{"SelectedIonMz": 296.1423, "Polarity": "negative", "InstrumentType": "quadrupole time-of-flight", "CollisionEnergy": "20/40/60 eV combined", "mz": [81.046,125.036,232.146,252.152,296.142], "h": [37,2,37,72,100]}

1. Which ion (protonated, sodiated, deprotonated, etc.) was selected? [M-H]-
2. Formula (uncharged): C14H20FN3O3
3. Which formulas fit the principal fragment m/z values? 252.152 C13H19FN3O-, 232.146 C13H18N3O-
4. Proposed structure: CC(NC(=O)c1c(C(=O)O)cnn1C)C1CCC(F)CC1
